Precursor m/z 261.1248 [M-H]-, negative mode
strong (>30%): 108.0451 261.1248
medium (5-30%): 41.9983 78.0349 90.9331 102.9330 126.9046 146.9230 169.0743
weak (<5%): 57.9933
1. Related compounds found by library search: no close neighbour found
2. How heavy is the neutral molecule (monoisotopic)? 262.1317
3. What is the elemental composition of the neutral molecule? C14H18N2O3
4. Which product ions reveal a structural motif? 41.9983 = cyanate
5. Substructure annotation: amide, pyridine
6. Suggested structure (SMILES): O=C(NOCc1cccnc1)C12CCCC1OCC2
7. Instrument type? Orbitrap ID-X, MSn scans merged into one pseudo-MS2
8. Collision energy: NCE 20/30/40/60 merged
